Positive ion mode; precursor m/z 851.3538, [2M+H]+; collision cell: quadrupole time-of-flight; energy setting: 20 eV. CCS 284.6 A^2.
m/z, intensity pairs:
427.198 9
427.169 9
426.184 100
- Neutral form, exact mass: 425.1731
- Suggest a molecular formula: C21H24ClN7O
- Which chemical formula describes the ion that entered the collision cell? C42H49Cl2N14O2+
